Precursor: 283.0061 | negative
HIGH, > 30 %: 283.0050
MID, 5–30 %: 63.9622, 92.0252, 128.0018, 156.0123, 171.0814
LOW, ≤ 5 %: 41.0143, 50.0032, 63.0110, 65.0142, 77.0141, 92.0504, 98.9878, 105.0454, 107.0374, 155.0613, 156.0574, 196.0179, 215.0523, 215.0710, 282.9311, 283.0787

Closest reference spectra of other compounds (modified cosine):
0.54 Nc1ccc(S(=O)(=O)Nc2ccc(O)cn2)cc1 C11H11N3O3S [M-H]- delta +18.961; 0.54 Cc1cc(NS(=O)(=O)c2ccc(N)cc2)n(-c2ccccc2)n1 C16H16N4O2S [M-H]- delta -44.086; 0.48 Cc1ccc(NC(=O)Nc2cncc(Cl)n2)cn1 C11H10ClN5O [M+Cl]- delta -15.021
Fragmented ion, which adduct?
[M-H]-
Provide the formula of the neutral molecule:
C10H9ClN4O2S
Annotate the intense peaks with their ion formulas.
156.0123 C6H6NO2S-; 128.0018 C4H3ClN3-; 92.0252 C4H2N3-; 77.0141 C4HN2-; 63.9622 O2S-
Putative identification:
Sulfachloropyridazine
Structural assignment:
Nc1ccc(S(=O)(=O)Nc2ccc(Cl)nn2)cc1
Instrument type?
Orbitrap ID-X, MSn scans merged into one pseudo-MS2
Collision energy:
merged NCE 20/40/45/60
